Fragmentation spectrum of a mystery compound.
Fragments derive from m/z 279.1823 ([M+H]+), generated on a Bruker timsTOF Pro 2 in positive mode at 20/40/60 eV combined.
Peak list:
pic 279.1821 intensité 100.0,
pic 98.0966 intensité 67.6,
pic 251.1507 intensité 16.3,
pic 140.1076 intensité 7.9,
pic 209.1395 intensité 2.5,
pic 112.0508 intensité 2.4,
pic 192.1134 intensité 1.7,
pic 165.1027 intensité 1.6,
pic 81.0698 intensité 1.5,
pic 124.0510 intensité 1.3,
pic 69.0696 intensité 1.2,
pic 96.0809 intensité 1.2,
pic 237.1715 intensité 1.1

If [M+H]+ is correct, the neutral compound is 279.1823 - 1.0073 = 278.1750 Da.
8 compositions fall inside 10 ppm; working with C14H22N4O2 (+2.7 ppm; RDBE 6).
MS2 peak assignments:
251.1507 C12H19N4O2+, loss of ethylene (C2H4)
140.1076 C8H14NO+, loss of C6H9N3O
98.0966 C6H12N+, loss of C8H11N3O2
It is 1-(4-{[(6-ethoxypyrimidin-4-yl)amino]methyl}piperidin-1-yl)ethan-1-one, C14H22N4O2; SMILES string CCOc1cc(NCC2CCN(C(C)=O)CC2)ncn1.
